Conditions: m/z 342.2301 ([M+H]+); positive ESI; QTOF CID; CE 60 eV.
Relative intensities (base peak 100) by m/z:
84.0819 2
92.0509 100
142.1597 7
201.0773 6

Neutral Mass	341.2216
Fragments	201.0773 C10H9N4O+, 142.1597 C9H20N+, 92.0509 C6H6N+
Formula	C19H27N5O
Smiles	CC(C)C1CCCN(C(=O)Nc2ccnn2Cc2ccccn2)CC1
